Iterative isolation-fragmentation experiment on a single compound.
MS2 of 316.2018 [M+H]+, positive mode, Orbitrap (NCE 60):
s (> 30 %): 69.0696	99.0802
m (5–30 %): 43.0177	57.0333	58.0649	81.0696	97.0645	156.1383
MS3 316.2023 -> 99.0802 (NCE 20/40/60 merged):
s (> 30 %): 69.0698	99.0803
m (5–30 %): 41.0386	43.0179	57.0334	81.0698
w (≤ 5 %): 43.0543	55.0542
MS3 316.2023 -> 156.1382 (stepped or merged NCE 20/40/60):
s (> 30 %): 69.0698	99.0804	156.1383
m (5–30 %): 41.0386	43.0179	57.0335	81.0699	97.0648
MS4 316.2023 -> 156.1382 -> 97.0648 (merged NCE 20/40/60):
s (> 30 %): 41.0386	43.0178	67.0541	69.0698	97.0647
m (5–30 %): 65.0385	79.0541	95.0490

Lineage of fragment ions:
C18H26N3O2+ -(C12H15N3O)-> C6H11O+
C18H26N3O2+ -(C9H8N2O)-> C9H18NO+ -(C3H9N)-> C6H9O+
{"formula": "C18H25N3O2", "smiles": "Cc1cccc(-c2nnc(C(C)N(C)CC3CCOCC3)o2)c1", "name": "methyl({1-[5-(3-methylphenyl)-1,3,4-oxadiazol-2-yl]ethyl})[(oxan-4-yl)methyl]amine"}
